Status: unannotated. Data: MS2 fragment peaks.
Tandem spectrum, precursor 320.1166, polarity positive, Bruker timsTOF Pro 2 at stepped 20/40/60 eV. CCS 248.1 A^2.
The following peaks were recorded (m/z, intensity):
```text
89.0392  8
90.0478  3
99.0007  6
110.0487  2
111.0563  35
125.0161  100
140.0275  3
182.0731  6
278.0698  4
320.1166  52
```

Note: [M+H]+ assumed; M = 320.1166 - 1.0073 = 319.1093 Da.
Accurate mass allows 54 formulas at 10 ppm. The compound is C16H18ClN3O2 (+1.8 ppm, 9 rings plus double bonds).
Product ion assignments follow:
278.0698 C13H13ClN3O2+, loss of propene (C3H6)
182.0731 C10H13ClN+, loss of C6H6N2O2
140.0275 C7H7ClN+, loss of C9H12N2O2
125.0161 C7H6Cl+, loss of C9H13N3O2; chlorobenzyl
111.0563 C5H7N2O+, loss of C11H12ClNO
89.0392 C7H5+, loss of C9H14ClN3O2
Solution: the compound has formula C16H18ClN3O2 and SMILES c1(OC)nccc(C(=O)N(Cc2cccc(Cl)c2)C(C)C)n1.
